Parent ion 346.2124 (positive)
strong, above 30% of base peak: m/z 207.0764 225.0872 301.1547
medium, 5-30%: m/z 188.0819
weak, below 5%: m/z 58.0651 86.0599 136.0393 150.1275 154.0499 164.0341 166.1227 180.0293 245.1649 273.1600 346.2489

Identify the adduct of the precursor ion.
[M+H]+
Identify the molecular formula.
C19H27N3O3
Identify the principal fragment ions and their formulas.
301.1547 C17H21N2O3+; 207.0764 C10H11N2O3+; 188.0819 C10H10N3O+
Which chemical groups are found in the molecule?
amide; pyridine; piperidine
Best-matching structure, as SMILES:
CN(C)C(=O)Cn1cccc(C(=O)N2CCCC(C3CCC3)C2)c1=O
Which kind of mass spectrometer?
Orbitrap ID-X
Energy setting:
NCE 30
